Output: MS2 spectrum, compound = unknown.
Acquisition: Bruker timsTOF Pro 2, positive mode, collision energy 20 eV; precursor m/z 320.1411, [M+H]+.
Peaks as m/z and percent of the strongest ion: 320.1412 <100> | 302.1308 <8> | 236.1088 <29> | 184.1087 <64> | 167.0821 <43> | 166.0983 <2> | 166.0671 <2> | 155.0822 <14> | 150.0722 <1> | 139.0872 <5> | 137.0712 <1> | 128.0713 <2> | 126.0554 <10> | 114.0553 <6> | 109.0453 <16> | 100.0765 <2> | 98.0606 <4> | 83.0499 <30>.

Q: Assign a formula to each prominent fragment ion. 302.1308 C16H17FN3O2+; 236.1088 C13H15FNO2+; 139.0872 C7H11N2O+; 126.0554 C6H8NO2+; 114.0553 C5H8NO2+; 109.0453 C7H6F+; 98.0606 C5H8NO+; 83.0499 C5H7O+
Assigned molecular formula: C16H18FN3O3
Write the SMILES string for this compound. O=C(Cc1ccccc1F)NCC1CCOC1c1nc(C)no1
